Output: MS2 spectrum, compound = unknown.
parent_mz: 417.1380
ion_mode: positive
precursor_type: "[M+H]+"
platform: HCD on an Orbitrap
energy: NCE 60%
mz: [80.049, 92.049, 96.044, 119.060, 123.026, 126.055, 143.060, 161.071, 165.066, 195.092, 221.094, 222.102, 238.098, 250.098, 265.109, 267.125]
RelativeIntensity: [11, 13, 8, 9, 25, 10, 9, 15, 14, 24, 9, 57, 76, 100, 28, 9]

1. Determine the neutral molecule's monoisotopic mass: 416.1307
2. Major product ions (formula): 267.125 C15H15N4O+, 265.109 C15H13N4O+, 250.098 C15H12N3O+, 238.098 C14H12N3O+, 222.102 C14H12N3+, 221.094 C14H11N3+, 123.026 C7H7S+, 80.049 C5H6N+
3. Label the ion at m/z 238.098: C14H12N3O+
4. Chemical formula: C23H20N4O2S
5. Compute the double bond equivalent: 16
6. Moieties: amide, thioether, benzene ring, pyrazole, pyrimidine
7. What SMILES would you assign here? O=C(CSc1ccccc1)N1CCc2nc3cc(-c4ccccc4)[nH]n3c(=O)c2C1
